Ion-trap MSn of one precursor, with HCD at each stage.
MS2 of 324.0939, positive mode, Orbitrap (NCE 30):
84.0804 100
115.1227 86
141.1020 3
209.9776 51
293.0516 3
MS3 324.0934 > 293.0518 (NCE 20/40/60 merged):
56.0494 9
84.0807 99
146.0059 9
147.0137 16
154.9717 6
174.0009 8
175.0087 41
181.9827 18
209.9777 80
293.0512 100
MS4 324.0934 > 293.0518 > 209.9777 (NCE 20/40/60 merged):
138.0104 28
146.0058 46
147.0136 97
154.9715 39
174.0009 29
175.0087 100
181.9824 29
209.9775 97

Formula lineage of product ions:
C15H19ClN3OS+ -(CH5N)-> C14H14ClN2OS+ -(C5H9N)-> C9H5ClNOS+
{"adduct": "[M+H]+", "formula": "C15H18ClN3OS", "smiles": "c1cc(-c2c[nH]cc2C(=O)N2CCCC(NC)C2)sc1Cl"}
